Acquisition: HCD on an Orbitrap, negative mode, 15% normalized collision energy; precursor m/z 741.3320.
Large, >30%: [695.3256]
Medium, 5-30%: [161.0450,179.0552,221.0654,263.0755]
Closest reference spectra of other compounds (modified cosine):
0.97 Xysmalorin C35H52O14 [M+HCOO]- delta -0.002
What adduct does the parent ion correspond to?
[M+HCOO]-
Which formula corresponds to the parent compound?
C35H52O14
Formula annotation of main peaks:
695.3256 C35H51O14-; 263.0755 C10H15O8-; 221.0654 C8H13O7-; 179.0552 C6H11O6-; 161.0450 C6H9O5-
Which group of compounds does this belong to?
Steroidal glycosides
Any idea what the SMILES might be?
CC12CCC(OC3OC(CO)C(O)C(OC4OC(CO)C(O)C(O)C4O)C3O)CC1=CCC1C2CCC2(C)C(=C3COC(=O)C3)CCC12O
